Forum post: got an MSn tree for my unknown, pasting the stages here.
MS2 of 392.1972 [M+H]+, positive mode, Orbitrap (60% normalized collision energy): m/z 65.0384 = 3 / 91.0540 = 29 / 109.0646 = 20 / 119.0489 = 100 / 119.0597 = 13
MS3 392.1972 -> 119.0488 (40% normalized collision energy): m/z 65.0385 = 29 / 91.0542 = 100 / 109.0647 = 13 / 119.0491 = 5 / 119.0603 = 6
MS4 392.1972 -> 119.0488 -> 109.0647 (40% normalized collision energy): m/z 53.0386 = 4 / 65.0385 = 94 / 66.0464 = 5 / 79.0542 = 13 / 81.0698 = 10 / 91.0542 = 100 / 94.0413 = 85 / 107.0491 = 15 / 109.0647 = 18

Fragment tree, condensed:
C23H26N3O3+ -(C15H19N3O2)-> C8H7O+
FORMULA	C23H25N3O3
SMILES	Cc1ccc(C(=O)N2CCC(NC(=O)Cc3ccc4c(c3)NC(=O)C4)CC2)cc1
